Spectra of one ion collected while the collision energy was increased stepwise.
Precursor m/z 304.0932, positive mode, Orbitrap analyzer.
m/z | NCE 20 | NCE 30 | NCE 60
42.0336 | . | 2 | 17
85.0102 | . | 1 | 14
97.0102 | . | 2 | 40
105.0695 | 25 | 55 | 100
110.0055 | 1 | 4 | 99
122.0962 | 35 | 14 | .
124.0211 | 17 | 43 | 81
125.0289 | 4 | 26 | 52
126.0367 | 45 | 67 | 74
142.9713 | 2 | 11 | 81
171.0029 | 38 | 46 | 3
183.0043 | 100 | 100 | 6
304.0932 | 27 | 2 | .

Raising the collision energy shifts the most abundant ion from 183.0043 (C7H7N2S2+) to 105.0695 (C8H9+).
How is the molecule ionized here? [M+H]+. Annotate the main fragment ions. 183.0043 C7H7N2S2+; 126.0367 C6H8NS+; 125.0289 C6H7NS+; 124.0211 C6H6NS+; 122.0962 C8H12N+; 110.0055 C5H4NS+; 105.0695 C8H9+; 85.0102 C4H5S+. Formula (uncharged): C15H17N3S2. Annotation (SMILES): CC(=NNC(=S)NCCc1ccccc1)c1cccs1.
